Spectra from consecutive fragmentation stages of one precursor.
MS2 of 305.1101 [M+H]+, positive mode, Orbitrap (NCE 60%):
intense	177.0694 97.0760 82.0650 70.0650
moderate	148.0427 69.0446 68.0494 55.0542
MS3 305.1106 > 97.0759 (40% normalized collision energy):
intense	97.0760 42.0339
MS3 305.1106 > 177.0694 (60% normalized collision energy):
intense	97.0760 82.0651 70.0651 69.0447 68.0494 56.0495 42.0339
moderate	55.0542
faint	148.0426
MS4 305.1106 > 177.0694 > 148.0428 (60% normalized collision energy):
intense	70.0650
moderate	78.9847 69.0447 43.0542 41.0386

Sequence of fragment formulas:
C11H21N4O2S2+ -(C6H12N2O2S2)-> C5H9N2+
C11H21N4O2S2+ -(C5H8N2S)-> C6H13N2O2S+ -(CH3N)-> C5H10NO2S+
Q: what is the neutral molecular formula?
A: C11H20N4O2S2
Q: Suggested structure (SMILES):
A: CC(C)c1nsc(CN2CCC(NS(C)(=O)=O)C2)n1
